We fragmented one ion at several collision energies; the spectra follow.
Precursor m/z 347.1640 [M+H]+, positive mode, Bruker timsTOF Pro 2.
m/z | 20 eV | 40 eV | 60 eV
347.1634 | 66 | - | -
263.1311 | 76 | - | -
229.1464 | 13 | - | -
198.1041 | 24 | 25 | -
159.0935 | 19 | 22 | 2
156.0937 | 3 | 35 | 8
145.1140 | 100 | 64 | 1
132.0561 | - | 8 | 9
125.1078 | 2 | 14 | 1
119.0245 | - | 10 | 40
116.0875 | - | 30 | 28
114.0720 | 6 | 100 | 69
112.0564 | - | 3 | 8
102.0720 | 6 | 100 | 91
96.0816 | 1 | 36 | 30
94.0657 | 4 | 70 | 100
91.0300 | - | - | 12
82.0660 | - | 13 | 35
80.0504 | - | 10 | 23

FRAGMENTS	263.1311 C13H16FN4O+, 229.1464 C10H18FN4O+, 198.1041 C9H13FN3O+, 159.0935 C7H12FN2O+, 156.0937 C7H11FN3+, 145.1140 C7H14FN2+, 125.1078 C7H13N2+, 119.0245 C6H3N2O+
FORMULA	C16H19FN6O2
SMILES	Cc1nc(CN2CC(F)CC2CN(C)C(=O)c2cc(C#N)c[nH]2)no1
